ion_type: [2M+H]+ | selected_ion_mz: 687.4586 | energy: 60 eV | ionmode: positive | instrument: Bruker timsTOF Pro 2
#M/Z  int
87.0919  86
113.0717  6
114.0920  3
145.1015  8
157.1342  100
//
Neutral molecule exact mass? 343.2260. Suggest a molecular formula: C20H29N3O2. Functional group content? amide, urea, benzene ring, piperazine. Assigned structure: CC(C)C(=O)N1CCN(C(=O)NC2CC(C)(c3ccccc3)C2)CC1. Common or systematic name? N-(3-methyl-3-phenylcyclobutyl)-4-(2-methylpropanoyl)piperazine-1-carboxamide.
